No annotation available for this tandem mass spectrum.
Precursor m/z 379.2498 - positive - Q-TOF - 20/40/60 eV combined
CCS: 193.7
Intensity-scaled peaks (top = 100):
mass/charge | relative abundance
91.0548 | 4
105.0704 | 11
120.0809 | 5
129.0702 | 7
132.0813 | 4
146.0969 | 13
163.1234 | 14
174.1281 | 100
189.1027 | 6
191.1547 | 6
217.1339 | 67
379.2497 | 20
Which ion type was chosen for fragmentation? [M+H]+. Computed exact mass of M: 378.2420. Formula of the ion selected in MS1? C23H31N4O+. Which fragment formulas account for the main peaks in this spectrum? 217.1339 C13H17N2O+; 174.1281 C12H16N+; 163.1234 C10H15N2+; 146.0969 C10H12N+; 105.0704 C8H9+. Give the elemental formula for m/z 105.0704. C8H9+. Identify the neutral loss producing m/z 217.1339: C10H14N2. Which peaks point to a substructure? 91.0548 = benzyl/tropylium. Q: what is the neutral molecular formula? C23H30N4O. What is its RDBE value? 11. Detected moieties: secondary amine; tertiary amine; urea; benzene ring; pyrrolidine. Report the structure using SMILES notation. O=C(NCC1NCCc2ccccc21)NC(CN1CCCC1)c1ccccc1.
